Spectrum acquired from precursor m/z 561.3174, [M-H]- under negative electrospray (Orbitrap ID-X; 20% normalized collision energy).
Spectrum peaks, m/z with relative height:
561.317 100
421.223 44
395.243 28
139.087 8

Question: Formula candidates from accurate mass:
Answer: C28H51ClF4O2S (+2.2 ppm), C22H52FN6O3PS2 (-3.1 ppm), C31H42N6O4 (-3.7 ppm); 122 CHNOPSFCl formulas within 5 ppm
Question: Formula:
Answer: C31H42N6O4
Question: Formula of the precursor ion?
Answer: C31H41N6O4-
Question: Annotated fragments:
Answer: 421.223 C24H29N4O3-
Question: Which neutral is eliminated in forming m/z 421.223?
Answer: C7H12N2O
Question: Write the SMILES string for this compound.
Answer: CCN1C(C)(C)CC(Oc2ccc(C(=O)Nc3ccc(NC(=O)Nc4cc(C(C)(C)C)on4)cc3)nc2)CC1(C)C
